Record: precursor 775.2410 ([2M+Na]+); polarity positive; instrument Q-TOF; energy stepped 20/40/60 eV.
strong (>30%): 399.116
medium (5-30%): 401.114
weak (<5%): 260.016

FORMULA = C19H21FN2O3S
PRECURSOR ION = C38H42F2N4NaO6S2+
